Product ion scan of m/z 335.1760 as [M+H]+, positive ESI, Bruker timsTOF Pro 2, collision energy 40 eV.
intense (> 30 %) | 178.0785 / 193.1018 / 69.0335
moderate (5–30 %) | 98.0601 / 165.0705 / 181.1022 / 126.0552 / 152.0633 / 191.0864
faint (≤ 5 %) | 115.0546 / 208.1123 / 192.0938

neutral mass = 334.1681
candidate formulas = C21H22N2O2 (+1.8 ppm), C20H27ClO2 (-3.7 ppm), C16H23ClN6 (+4.3 ppm); 39 CHNOPSFCl formulas within 10 ppm
formula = C21H22N2O2
smiles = C1CC1C(=O)NCC(=O)N1CC=C(c2cccc3ccccc23)CC1
name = N-{2-[4-(naphthalen-1-yl)-1,2,3,6-tetrahydropyridin-1-yl]-2-oxoethyl}cyclopropanecarboxamide
